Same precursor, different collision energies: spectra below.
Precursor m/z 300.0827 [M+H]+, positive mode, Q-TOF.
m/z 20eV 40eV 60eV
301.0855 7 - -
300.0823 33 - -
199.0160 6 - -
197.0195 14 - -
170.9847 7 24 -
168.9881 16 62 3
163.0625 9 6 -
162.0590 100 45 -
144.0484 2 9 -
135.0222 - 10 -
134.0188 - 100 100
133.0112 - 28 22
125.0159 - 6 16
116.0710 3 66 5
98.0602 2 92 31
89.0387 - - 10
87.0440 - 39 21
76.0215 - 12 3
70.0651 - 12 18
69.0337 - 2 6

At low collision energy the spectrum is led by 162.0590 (C6H12NO2S+); at high energy, 134.0188 (C8H6S+) takes over.
FRAGMENTS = 197.0195 C10H10ClS+; 168.9881 C8H6ClS+; 162.0590 C6H12NO2S+; 134.0188 C8H6S+; 133.0112 C8H5S+; 125.0159 C7H6Cl+; 116.0710 C5H10NO2+; 98.0602 C5H8NO+
FORMULA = C14H18ClNO2S
NAME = 4-[3-(4-chlorophenyl)thiomorpholin-4-yl]butanoic acid
SMILES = O=C(O)CCCN1CCSCC1c1ccc(Cl)cc1
